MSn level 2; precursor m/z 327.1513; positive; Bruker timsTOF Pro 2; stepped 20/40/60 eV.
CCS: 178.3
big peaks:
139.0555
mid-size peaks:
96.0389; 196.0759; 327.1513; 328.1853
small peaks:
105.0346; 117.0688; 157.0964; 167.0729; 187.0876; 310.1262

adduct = [M+H]+
neutral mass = 326.1431
formula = C19H19FN2O2
smiles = COc1ccc(CN2CCC3(C2)C(=O)Nc2ccccc23)cc1F
